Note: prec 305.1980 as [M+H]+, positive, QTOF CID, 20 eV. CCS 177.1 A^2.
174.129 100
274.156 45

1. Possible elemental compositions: C13H25FN4O3 (-1.1 ppm), C16H24N4O2 (+2.6 ppm), C14H29N2O3P (-2.8 ppm), C13H28N4O2S (-8.5 ppm); 12 CHNOPSFCl formulas within 10 ppm
2. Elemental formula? C16H24N4O2
3. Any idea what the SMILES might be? CNC(=O)NC(=O)CNC(CN1CCCC1)c1ccccc1
